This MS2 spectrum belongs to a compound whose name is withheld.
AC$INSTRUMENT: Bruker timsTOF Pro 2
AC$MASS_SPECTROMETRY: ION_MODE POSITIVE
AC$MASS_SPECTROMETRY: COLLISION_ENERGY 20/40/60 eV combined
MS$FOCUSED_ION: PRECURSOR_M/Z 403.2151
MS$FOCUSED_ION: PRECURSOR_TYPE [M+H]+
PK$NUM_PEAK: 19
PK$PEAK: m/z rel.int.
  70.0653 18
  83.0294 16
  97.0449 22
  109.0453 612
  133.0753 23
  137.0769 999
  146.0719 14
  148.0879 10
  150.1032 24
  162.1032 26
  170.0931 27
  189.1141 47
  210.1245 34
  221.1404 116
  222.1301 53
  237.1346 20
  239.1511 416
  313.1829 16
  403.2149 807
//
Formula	C21H27FN4O3
Groups	amide; methoxy; benzene ring; piperidine; pyrazole; aryl fluoride
Smiles	COCC(=O)Nc1c[nH]nc1C1CCCN(C(=O)C(C)(C)c2ccc(F)cc2)C1
